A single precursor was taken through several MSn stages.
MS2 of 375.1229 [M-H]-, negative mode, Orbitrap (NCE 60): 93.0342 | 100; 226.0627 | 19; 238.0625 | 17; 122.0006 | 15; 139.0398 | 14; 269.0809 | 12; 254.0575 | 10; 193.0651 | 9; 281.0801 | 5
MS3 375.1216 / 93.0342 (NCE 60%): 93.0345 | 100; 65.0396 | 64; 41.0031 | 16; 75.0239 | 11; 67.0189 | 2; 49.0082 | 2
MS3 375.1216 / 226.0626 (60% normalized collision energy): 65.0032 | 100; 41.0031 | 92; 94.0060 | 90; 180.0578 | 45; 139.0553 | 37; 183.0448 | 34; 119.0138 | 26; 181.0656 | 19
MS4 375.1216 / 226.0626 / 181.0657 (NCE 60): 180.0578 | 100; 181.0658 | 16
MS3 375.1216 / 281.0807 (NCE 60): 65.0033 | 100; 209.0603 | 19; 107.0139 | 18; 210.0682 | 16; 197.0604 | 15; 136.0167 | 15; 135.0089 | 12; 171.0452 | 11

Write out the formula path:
C23H19O5-, minus C17H14O4 gives C6H5O-
C23H19O5-, minus C9H9O2 gives C14H10O3-, minus CHO2 gives C13H9O-
C23H19O5-, minus C6H6O gives C17H13O4-
{"formula": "C23H20O5", "name": "2',4'-dihydroxy-3'-(2-hydroxy benzyl)-6'-methoxy chalcone", "smiles": "COc1cc(O)c(Cc2ccccc2O)c(O)c1C(=O)C=Cc1ccccc1"}
